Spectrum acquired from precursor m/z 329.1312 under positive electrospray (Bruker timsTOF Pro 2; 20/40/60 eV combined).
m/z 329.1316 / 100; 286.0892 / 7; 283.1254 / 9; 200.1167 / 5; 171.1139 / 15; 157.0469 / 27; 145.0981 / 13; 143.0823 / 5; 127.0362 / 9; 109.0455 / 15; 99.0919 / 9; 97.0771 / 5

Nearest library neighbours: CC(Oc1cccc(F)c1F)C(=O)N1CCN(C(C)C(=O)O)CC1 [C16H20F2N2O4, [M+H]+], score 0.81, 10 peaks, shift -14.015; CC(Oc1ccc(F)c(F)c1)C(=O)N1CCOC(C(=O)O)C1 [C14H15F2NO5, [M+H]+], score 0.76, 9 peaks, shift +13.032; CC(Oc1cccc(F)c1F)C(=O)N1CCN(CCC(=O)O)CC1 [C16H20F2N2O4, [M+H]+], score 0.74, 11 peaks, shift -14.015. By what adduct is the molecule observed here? [M+H]+. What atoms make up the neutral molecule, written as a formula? C15H18F2N2O4. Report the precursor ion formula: C15H19F2N2O4+. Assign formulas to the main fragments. 286.0892 C13H14F2NO4+, 283.1254 C14H17F2N2O2+, 200.1167 C9H16N2O3+, 171.1139 C8H15N2O2+, 157.0469 C8H7F2O+, 145.0981 C6H13N2O2+, 127.0362 C7H5F2+, 99.0919 C5H11N2+. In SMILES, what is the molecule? CC(Oc1cccc(F)c1F)C(=O)N1CCN(CC(=O)O)CC1.
